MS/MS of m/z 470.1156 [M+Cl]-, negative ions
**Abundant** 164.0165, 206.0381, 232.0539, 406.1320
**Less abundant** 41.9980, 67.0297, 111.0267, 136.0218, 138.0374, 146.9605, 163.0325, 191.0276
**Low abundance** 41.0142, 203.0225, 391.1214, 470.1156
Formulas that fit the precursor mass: C14H23F5N5O3P (+0.8 ppm), C18H27FNO8P (+0.8 ppm), C15H32Cl2N3O5P (+1.2 ppm), C21H21N7O2S (-3.6 ppm); 96 CHNOPSFCl formulas within 5 ppm. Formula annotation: C21H21N7O2S. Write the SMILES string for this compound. s1c2c(c(C(=O)NCCNC(=O)c3cc4ccccc4n3C)c1-n1cnnn1)CCC2. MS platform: Orbitrap ID-X, MSn scans merged into one pseudo-MS2. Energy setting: merged NCE 15/20/40/60.
